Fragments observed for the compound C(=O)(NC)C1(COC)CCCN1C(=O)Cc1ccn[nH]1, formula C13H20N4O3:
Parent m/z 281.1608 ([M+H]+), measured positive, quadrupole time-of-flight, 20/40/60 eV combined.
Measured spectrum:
-----
81.0458 | 166 "C4H5N2+";
82.0662 | 153 "C5H8N+";
110.0609 | 20 "C6H8NO+";
114.0921 | 1000 "C6H12NO+";
173.1293 | 108 "C8H17N2O2+";
222.1244 | 547 "C11H16N3O2+";
249.1350 | 208 "C12H17N4O2+";
281.1618 | 20 "C13H21N4O3+"
-----
